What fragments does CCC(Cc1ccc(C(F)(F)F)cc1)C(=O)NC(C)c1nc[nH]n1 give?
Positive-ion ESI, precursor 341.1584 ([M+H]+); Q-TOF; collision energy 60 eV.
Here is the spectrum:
96.0561	41
109.0452	32
119.0293	3
139.0359	4
159.0422	100
